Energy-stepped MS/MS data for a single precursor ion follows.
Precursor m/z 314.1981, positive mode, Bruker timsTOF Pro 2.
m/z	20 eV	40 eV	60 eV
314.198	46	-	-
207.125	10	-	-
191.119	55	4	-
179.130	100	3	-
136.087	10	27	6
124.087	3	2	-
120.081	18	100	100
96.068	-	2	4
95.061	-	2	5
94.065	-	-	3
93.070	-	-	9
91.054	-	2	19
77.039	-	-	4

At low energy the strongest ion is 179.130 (C9H15N4+), but at high energy 120.081 (C8H10N+) outgrows it.
{"adduct": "[M+H]+", "fragments": "207.125 C10H15N4O+, 191.119 C11H15N2O+, 179.130 C9H15N4+, 136.087 C7H10N3+, 120.081 C8H10N+, 91.054 C7H7+", "formula": "C17H23N5O", "smiles": "Cc1ccc(NC(=O)CN(C)Cc2nc(C3CC3)nn2C)cc1"}
